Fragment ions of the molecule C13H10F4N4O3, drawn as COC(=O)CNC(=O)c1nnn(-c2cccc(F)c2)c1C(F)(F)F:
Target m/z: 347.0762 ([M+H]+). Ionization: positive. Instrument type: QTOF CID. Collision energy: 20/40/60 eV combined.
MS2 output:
big peaks (above 30% of base peak) | 182.0218	202.0279	210.0164	230.0228	287.0554 [C11H7F4N4O+]
mid-size peaks (5-30%) | 152.0312	162.0152	190.0257
Collision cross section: 168.6
